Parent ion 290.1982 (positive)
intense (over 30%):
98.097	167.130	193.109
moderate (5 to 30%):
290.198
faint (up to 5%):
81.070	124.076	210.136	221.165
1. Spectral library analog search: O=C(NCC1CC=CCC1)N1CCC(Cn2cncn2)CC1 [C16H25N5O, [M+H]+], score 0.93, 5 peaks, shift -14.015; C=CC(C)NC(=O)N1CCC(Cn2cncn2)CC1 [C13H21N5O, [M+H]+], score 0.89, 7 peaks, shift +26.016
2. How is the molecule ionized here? [M+H]+
3. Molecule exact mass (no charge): 289.1903
4. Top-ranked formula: C15H23N5O
5. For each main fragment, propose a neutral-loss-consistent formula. 221.165 C13H21N2O+; 193.109 C9H13N4O+; 167.130 C8H15N4+; 98.097 C6H12N+
6. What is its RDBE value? 7
7. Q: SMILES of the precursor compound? C1=CCCC(NC(=O)N2CCC(Cn3cncn3)CC2)C1
8. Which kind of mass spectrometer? Bruker timsTOF Pro 2
9. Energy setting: 20 eV
10. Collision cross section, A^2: 170.9
